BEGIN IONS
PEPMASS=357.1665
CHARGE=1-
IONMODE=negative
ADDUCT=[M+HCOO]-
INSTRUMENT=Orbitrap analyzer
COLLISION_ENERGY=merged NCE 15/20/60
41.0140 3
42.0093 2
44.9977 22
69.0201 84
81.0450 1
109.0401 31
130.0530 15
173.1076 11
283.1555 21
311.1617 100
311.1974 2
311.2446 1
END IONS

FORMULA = C16H20N6O
NEUTRAL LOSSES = CH2O2 (formic acid from the adduct) to 311.1617
SMILES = CC(C)n1ccc2c(NC(=O)CCCn3cnnn3)cccc21
